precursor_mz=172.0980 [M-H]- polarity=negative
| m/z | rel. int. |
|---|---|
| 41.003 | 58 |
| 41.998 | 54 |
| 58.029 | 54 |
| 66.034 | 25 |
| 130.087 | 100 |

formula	C8H15NO3
fragments	130.087 C6H12NO2-, 66.034 C4H4N-, 58.029 C2H4NO-, 41.998 CNO-, 41.003 C2HO-
diagnostic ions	41.998 = cyanate
rdbe	2
class	Carboxylic acids and derivatives / Amino acids, peptides, and analogues
np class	Amino acids and Peptides; Small peptides; Dipeptides
smiles	CC(=O)NC(CC(C)C)C(=O)O
name	N-Acetyl-L-leucine
reported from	Phaseolus vulgaris, Mus musculus
instrument	Orbitrap ID-X
collision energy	60% (normalized)
